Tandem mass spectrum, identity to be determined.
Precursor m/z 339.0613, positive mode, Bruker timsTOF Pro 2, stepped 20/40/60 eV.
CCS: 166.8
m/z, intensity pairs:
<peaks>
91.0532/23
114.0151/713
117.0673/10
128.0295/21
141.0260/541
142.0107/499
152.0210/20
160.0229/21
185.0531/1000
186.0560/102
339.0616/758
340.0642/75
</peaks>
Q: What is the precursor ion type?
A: [M+H]+
Q: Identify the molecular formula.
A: C15H12F2N2O3S
Q: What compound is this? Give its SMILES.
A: O=C(c1ncc(F)cc1F)N1CCS(=O)(=O)c2ccccc2C1
Q: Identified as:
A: 4-(3,5-difluoropyridine-2-carbonyl)-2,3,4,5-tetrahydro-1lambda6,4-benzothiazepine-1,1-dione
